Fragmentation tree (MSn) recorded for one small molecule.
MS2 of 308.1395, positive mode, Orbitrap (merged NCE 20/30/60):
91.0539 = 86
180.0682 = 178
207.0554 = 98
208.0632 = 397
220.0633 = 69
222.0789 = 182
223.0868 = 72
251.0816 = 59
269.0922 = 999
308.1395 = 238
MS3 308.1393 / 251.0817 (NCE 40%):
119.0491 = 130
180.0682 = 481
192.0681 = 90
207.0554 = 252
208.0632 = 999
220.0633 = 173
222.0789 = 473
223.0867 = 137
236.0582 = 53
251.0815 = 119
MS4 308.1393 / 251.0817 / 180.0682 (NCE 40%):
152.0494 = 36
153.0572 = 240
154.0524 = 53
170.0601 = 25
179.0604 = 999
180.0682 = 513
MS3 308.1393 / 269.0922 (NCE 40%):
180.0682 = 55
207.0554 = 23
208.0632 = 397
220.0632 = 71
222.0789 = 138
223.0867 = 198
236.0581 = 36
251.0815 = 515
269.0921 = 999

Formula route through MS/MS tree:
C18H18N3O2+, minus C3H7N gives C15H11N2O2+, minus C3H3O2 gives C12H8N2+
{"adduct": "[M+H]+", "formula": "C18H17N3O2", "smiles": "COc1ccc(-c2c(C(=O)NC3CC3)nc3ccccn23)cc1"}
